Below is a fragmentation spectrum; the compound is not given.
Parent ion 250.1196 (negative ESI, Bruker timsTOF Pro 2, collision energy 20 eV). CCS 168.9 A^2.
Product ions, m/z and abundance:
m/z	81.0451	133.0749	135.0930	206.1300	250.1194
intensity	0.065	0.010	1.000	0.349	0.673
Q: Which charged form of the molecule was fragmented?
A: [M-H]-
Q: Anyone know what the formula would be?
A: C12H17N3O3
Q: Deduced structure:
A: CCN1C(=O)CCC(C(=O)O)C1c1ccnn1C
